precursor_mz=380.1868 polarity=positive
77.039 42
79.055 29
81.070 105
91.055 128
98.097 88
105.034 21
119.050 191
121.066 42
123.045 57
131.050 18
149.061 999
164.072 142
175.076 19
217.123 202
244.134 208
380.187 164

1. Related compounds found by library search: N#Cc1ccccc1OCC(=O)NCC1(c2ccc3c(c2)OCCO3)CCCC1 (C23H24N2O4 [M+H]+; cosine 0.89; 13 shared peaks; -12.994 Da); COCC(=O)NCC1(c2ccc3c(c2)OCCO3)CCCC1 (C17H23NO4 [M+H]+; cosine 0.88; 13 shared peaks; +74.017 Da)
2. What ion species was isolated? [M+H]+
3. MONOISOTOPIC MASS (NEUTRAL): 379.1784
4. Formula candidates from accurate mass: C12H28ClF2N5O4 (-0.7 ppm), C23H25NO4 (+3.1 ppm), C15H27ClF5N3 (-4.9 ppm); 67 CHNOPSFCl formulas within 10 ppm
5. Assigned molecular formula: C23H25NO4
6. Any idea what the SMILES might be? O=C(NCC1(c2ccc3c(c2)OCCO3)CCCC1)C1Cc2ccccc2O1
7. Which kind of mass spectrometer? Bruker timsTOF Pro 2
8. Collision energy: 20/40/60 eV combined
9. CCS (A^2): 186.3
